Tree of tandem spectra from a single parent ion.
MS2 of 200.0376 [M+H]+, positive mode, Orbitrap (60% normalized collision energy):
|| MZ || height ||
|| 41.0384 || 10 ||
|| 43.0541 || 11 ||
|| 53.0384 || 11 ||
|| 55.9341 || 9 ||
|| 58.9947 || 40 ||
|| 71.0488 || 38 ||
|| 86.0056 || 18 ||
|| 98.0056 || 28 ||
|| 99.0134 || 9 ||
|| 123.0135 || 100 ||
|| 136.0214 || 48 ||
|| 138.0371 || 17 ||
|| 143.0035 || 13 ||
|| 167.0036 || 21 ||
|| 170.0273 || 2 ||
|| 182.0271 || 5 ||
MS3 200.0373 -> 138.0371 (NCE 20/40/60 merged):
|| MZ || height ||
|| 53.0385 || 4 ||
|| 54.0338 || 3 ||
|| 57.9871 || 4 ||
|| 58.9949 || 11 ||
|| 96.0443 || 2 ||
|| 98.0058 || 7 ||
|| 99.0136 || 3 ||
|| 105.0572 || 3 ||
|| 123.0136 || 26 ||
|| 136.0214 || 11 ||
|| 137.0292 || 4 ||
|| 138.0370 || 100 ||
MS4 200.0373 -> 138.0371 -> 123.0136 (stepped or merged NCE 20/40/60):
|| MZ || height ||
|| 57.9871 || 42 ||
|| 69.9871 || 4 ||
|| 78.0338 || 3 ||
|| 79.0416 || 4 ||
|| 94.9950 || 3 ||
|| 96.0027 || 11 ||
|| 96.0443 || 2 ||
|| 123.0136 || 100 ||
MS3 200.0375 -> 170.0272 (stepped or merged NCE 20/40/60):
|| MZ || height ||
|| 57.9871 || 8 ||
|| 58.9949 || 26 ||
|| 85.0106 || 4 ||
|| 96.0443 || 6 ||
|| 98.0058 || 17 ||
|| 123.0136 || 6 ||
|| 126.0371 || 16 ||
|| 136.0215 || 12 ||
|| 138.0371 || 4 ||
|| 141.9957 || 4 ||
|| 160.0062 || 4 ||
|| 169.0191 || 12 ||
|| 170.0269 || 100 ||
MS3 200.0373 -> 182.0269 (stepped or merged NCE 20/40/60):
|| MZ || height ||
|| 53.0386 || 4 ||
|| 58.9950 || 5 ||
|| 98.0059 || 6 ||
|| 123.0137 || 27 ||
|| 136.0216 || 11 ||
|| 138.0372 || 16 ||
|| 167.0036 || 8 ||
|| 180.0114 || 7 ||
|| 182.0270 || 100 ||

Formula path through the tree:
C8H10NO3S+ -(CH2O3)-> C7H8NS+ -(CH3)-> C6H5NS+
C8H10NO3S+ -(CH2O)-> C7H8NO2S+
C8H10NO3S+ -(H2O)-> C8H8NO2S+
What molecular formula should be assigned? C8H9NO3S. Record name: 2-(oxolan-2-yl)-1,3-thiazole-5-carboxylic acid. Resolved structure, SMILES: O=C(O)c1cnc(C2CCCO2)s1.
